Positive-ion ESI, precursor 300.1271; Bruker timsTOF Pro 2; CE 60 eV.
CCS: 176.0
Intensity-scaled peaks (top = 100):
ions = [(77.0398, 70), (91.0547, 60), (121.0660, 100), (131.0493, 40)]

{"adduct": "[M+H]+", "formula": "C14H21NO4S", "smiles": "Cc1cc(CNS(=O)(=O)CC(C)(C)C)ccc1C(=O)O"}
